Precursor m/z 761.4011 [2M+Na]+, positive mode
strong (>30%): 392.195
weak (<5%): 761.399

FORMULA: C21H27N3O3
FRAGMENTS: 392.195 C21H27N3NaO3+
INSTRUMENT: Bruker timsTOF Pro 2
COLLISION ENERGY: stepped 20/40/60 eV
CCS: 283.5
